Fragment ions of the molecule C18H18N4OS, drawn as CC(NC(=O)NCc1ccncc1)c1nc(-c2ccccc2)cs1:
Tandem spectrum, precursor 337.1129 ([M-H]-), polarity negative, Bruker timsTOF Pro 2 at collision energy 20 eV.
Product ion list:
105.046  9%
133.040  33%
160.022  100%
176.083  17%
188.083  28%
229.044  3%
303.126  2%
337.114  45%
